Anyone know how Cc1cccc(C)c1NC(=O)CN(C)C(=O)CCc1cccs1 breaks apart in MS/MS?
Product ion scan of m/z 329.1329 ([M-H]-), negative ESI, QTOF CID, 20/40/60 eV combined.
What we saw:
+++ over 30%: 120.0820 [C8H10N-]; 191.1188 [C11H15N2O-]. ++ 5 to 30%: 173.1082 [C11H13N2-]; 329.1333 [C18H21N2O2S-]. + up to 5%: 130.0659 [C9H8N-]; 143.0730 [C10H9N-].
Collision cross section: 181.3
